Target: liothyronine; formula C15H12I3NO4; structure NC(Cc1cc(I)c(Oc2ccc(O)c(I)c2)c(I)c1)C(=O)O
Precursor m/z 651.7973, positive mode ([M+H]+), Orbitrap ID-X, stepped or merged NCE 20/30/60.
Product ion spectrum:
	117.057:33
	184.052:64
	197.060:81
	198.068:100
	224.071:53
	225.079:45
	254.058:33
	259.957:27 <C8H7INO+>
